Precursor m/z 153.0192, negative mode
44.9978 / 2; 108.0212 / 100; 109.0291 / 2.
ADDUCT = [M-H]-
FORMULA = C7H6O4
RDBE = 5
CLASS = Benzenoids > Benzene and substituted derivatives > Benzoic acids and derivatives
NAME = 2,5-DIHYDROXYBENZOIC ACID
SMILES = O=C(O)c1cc(O)ccc1O
REPORTED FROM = Salvia officinalis, Vitis vinifera, Scrophularia frutescens and others
INSTRUMENT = Orbitrap ID-X
COLLISION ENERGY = NCE 60%
